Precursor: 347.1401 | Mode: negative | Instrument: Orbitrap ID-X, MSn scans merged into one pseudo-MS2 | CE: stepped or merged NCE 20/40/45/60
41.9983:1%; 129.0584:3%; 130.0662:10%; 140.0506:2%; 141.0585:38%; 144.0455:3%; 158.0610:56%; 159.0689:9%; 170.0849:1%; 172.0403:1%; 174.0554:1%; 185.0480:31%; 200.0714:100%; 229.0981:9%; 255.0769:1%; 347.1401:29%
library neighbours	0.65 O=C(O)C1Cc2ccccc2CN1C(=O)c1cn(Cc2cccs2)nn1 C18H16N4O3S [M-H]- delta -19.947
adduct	[M-H]-
formula	C21H20N2O3
precursor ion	C21H19N2O3-
fragments	200.0714 C12H10NO2-; 185.0480 C11H7NO2-; 158.0610 C10H8NO-; 141.0585 C10H7N-; 130.0662 C9H8N-
smiles	COC(=O)c1ccc2[nH]c3c(c2c1)CCN(C(=O)Cc1ccccc1)C3
